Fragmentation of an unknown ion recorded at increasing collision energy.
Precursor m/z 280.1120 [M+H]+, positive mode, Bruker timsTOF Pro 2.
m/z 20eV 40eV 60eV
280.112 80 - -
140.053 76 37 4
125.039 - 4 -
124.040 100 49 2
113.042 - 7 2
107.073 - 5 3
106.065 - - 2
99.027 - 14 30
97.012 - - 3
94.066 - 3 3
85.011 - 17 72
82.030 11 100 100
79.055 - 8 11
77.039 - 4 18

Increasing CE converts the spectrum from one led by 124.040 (C6H6NO2+) to one led by 82.030 (C4H4NO+).
1. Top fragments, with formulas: 140.053 C7H10NS+; 124.040 C6H6NO2+; 82.030 C4H4NO+
2. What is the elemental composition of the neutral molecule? C13H17N3O2S
3. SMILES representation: C(=O)(NCc1nc(C(C)C)cs1)c1c(C)noc1C
